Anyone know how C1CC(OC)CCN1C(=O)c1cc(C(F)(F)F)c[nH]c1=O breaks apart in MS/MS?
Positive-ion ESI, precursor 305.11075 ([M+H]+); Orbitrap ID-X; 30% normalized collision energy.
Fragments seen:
{"msms": {"67.05421": [23, "C5H7+"],"84.08076": [24, "C5H10N+"],"190.01129": [4, "C7H3F3NO2+"],"204.02655": [2, "C8H5F3NO2+"],"207.03744": [3, "C7H6F3N2O2+"],"208.02155": 100,"219.03752": [87, "C8H6F3N2O2+"],"273.08438": [6, "C12H12F3N2O2+"],"305.11050": [2, "C13H16F3N2O3+"]}}
